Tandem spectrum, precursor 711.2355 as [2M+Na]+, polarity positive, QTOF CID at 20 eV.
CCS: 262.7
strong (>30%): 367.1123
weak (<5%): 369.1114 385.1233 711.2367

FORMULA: C15H24N2O3S2
